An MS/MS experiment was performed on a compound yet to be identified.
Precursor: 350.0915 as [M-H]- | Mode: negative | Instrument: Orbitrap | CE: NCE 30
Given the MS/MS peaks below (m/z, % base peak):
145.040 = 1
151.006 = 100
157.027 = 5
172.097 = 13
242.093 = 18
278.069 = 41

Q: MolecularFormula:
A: C16H18ClN3O4
Q: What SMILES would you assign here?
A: O=C(O)CCN(CC1CCCO1)C(=O)c1cnn2cccc(Cl)c12
